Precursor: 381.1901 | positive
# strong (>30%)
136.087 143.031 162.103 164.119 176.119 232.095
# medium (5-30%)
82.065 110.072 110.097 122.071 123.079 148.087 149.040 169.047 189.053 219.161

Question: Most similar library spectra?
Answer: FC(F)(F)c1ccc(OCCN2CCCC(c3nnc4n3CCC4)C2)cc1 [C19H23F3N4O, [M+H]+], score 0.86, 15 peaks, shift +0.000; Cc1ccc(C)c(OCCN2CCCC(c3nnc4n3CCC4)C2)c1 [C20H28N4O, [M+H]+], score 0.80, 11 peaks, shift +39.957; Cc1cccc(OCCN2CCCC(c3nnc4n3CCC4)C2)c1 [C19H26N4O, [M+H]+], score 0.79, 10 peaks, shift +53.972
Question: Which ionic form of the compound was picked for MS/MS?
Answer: [M+H]+
Question: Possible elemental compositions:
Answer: C19H23F3N4O (+1.1 ppm), C11H24F4N6O4 (+8.7 ppm), C15H28N2O9 (+8.8 ppm); 70 CHNOPSFCl formulas within 10 ppm
Question: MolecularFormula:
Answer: C19H23F3N4O
Question: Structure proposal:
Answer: FC(F)(F)c1ccccc1OCCN1CCCC(c2nnc3n2CCC3)C1
Question: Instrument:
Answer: Bruker timsTOF Pro 2
Question: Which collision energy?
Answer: 60 eV
Question: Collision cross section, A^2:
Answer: 183.1
